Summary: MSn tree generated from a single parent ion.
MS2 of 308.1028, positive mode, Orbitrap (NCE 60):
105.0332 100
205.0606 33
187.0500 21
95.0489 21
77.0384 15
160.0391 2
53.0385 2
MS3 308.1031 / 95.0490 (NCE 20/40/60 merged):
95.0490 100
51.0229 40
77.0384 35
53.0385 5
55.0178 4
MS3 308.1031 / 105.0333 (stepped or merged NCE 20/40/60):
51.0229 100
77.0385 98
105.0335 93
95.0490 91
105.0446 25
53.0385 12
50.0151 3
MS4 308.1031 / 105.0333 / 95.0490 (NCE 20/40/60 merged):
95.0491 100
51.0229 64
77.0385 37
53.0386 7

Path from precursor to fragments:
C17H14N3O3+, minus C10H9N3O2 gives C7H5O+
Adduct: [M+H]+
Formula: C17H13N3O3
Smiles: Cc1nc(NC(=O)c2ccccc2)nc2cc3c(cc12)OCO3
